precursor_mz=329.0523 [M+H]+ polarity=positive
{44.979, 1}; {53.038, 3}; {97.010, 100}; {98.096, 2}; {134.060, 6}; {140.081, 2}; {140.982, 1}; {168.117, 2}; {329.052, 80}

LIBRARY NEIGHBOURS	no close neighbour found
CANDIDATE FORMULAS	C15H12N4OS2 (-0.7 ppm), C22H10ClF (-1.5 ppm), C10H17Cl2F3O4 (-1.8 ppm); 54 CHNOPSFCl formulas within 5 ppm
FORMULA	C15H12N4OS2
FRAGMENTS	97.010 C5H5S+
SMILES	COc1ccc(-c2nnc3sc(Cc4cccs4)nn23)cc1
INSTRUMENT	Orbitrap ID-X
COLLISION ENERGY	stepped or merged NCE 20/45/60
